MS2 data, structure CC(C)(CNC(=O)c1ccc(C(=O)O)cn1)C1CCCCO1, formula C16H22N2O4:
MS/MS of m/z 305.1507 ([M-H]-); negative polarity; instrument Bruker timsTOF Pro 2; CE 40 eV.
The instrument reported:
(78.0341;0.05) / (121.0409;0.09) / (134.0485;0.20) / (175.0876;0.05) / (176.0954;0.09) / (189.1032;0.05) / (231.1507;0.05) / (261.1605;1.00)
Collision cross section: 186.9
